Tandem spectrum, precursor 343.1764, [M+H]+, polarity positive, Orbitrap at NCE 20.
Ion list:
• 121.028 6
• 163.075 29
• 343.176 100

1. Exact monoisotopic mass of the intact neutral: 342.1692
2. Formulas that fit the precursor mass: C18H22N4O3 (-0.2 ppm), C15H26ClF3N2O (+1.6 ppm), C17H26O7 (+3.7 ppm), C11H19FN10O2 (+4.3 ppm), C15H29ClF2N2S (-4.9 ppm); 25 CHNOPSFCl formulas within 5 ppm
3. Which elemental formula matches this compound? C18H22N4O3
4. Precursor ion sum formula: C18H23N4O3+
5. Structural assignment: CC(C)Oc1ccc(C(=O)Nc2nn(C)c3c2C(C)CC(=O)N3)cc1
